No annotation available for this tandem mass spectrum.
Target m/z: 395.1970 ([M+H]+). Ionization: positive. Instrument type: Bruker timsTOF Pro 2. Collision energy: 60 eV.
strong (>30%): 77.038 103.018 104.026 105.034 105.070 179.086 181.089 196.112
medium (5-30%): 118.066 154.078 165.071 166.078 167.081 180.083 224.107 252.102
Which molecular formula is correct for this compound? C23H26N2O4. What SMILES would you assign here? COC(=O)C1CCCN(C(=O)c2ccc(C(=O)NCc3cccc(C)c3)cc2)C1.
